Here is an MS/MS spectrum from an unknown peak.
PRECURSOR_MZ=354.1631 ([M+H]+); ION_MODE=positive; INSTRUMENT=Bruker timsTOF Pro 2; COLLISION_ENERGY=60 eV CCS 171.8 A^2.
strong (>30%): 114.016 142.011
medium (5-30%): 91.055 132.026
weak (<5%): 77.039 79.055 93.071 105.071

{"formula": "C17H21F2N3O3", "smiles": "NC(=O)C1CCOC1CC1CCN(C(=O)c2ncc(F)cc2F)CC1", "name": "(2R,3R)-2-{[1-(3,5-difluoropyridine-2-carbonyl)piperidin-4-yl]methyl}oxolane-3-carboxamide"}
